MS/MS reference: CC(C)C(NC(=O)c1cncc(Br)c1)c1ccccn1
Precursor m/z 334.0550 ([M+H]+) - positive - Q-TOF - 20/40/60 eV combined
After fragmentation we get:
- Big peaks (over 30%): 134.097
- Mid-size peaks (5 to 30%): 92.050, 93.058, 106.065, 118.066, 119.073, 334.055
Ion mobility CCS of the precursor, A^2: 171.6
